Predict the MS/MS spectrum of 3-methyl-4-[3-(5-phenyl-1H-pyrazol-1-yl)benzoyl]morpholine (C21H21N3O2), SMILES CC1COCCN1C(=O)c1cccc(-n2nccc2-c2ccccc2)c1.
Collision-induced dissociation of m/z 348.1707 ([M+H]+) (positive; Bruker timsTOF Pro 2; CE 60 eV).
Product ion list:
over 30%: [166.066,193.077]
5 to 30%: [165.070,191.073,192.074,217.076 [C15H9N2+],218.084 [C15H10N2+]]
up to 5%: [190.066]
CCS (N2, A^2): 187.8
